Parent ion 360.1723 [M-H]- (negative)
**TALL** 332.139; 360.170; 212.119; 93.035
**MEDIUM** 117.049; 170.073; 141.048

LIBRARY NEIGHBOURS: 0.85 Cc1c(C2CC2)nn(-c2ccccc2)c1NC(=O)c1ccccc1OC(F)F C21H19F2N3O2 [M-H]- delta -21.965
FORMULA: C22H23N3O2
SMILES: C1CC1c1nn(-c2ccccc2)c(NC(=O)c2ccccc2OCC)c1C
INSTRUMENT: Bruker timsTOF Pro 2
COLLISION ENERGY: stepped 20/40/60 eV
CCS: 192.8
